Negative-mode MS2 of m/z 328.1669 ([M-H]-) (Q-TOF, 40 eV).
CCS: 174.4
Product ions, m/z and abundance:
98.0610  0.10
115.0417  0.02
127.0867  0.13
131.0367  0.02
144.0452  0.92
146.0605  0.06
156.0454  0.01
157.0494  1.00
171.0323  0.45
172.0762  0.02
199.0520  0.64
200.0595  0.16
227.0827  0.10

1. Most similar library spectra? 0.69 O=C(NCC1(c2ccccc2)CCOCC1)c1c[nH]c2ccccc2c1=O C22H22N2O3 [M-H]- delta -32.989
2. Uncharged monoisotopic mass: 329.1739
3. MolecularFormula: C18H23N3O3
4. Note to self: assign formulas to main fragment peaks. 227.0827 C13H11N2O2-, 200.0595 C11H8N2O2-, 199.0520 C11H7N2O2-, 171.0323 C10H5NO2-, 146.0605 C9H8NO-, 144.0452 C9H6NO-, 127.0867 C6H11N2O-, 98.0610 C5H8NO-
5. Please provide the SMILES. C(C)NC(=O)C1CN(C(=O)Cc2c[nH]c3cccc(OCC)c23)C1
